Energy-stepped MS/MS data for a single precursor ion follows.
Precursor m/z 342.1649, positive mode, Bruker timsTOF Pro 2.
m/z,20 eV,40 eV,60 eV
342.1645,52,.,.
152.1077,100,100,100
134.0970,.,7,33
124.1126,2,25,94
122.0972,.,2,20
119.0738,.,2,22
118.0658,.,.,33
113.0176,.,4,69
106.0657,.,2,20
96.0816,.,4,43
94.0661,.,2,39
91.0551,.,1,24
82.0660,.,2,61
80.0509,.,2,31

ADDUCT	[M+H]+
FRAGMENTS	152.1077 C9H14NO+; 134.0970 C9H12N+; 124.1126 C8H14N+; 122.0972 C8H12N+; 119.0738 C8H9N+; 118.0658 C8H8N+; 113.0176 C4H5N2S+; 106.0657 C7H8N+
FORMULA	C19H23N3OS
SMILES	O=C(Nc1nc(Cc2ccccc2)cs1)C1CCN(C2CC2)CC1
NAME	N-(4-benzyl-1,3-thiazol-2-yl)-1-cyclopropylpiperidine-4-carboxamide
